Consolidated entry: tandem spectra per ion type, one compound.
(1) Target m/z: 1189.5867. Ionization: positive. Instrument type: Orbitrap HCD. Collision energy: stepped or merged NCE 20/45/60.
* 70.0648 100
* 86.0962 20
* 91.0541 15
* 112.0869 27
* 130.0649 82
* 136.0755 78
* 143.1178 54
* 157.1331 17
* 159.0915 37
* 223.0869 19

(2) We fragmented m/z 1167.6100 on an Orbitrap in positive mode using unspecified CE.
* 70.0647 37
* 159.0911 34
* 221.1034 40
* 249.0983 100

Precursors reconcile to 1166.5975 from 1189.5867 as [M+Na]+, 1166.6027 from 1167.6100 as [M+H]+.
formula: C56H78N16O12
fragments: from the [M+H]+ precursor, 249.0983 C11H13N4O3+, 221.1034 C10H13N4O2+, 159.0911 C10H11N2+, 70.0647 C4H8N+
name: Alarelin
smiles: N1C(=O)CCC1C(=O)NC(Cc1cnc[nH]1)C(=O)NC(Cc1c[nH]c2ccccc12)C(=O)NC(CO)C(=O)NC(Cc1ccc(O)cc1)C(=O)NC(C)C(=O)NC(CC(C)C)C(=O)NC(CCCN=C(N)N)C(=O)N1CCCC1C(=O)NCC
